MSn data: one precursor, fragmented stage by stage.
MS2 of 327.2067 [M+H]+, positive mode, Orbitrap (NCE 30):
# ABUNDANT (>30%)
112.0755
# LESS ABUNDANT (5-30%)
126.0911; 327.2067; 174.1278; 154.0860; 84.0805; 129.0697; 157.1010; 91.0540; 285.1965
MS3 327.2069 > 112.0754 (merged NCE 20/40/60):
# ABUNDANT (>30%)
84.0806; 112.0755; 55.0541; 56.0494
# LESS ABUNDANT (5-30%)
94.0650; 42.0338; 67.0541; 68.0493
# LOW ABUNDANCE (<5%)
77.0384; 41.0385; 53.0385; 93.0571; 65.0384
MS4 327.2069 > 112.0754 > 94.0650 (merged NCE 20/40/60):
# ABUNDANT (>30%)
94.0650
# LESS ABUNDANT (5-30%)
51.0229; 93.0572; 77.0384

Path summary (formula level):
C20H27N2O2+ -(C14H17NO)-> C6H10NO+ -(H2O)-> C6H8N+
1. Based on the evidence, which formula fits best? C20H26N2O2
2. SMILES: CC(=O)N1CCC(C(=O)N2CC3(CC(c4ccccc4)C3)C2)CC1
3. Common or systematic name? 1-(4-{6-phenyl-2-azaspiro[3.3]heptane-2-carbonyl}piperidin-1-yl)ethan-1-one
